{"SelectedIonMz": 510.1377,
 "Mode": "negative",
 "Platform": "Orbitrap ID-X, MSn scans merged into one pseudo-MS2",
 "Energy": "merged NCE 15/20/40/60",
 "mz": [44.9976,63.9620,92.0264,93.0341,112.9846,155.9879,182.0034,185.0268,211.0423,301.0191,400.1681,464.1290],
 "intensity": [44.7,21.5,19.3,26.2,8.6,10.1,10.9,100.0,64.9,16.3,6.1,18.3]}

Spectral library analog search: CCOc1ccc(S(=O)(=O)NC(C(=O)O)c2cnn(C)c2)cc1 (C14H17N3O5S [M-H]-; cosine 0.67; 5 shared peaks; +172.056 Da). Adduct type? [M+HCOO]-. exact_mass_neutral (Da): 465.1392. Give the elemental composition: C21H27N3O5S2. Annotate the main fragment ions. 400.1681 C21H26N3O3S-, 93.0341 C6H5O-, 63.9620 O2S-. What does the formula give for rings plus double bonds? 10. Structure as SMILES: CCOc1ccc(S(=O)(=O)C2CS(=O)(=O)CC2N2CCN(c3ccccn3)CC2)cc1.
